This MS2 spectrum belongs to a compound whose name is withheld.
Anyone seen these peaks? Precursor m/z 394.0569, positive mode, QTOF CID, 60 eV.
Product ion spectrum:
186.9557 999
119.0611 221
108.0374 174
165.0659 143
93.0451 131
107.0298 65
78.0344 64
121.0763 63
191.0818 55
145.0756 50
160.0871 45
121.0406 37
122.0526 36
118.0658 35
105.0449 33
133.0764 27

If [M+H]+ is correct, the neutral compound is 394.0569 - 1.0073 = 393.0496 Da.
Elemental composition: C17H17BrFN3O2, +2.1 ppm, RDBE 10.
Identify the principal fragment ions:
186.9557 C7H5BrF+, loss of C10H13N3O2
165.0659 C8H9N2O2+, loss of C9H9BrFN
108.0374 C7H5F+, loss of C10H13BrN3O2
107.0298 C7H4F+, loss of C10H14BrN3O2
93.0451 C5H5N2+, loss of C12H13BrFNO2
Possible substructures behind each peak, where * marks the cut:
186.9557 *Cc1cc(Br)ccc1F
108.0374 *Cc1cc(*)ccc1F
107.0298 *Cc1cc(*)ccc1F
Note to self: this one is O=C(O)c1cccc(N2CCN(Cc3cc(Br)ccc3F)CC2)n1, C17H17BrFN3O2.
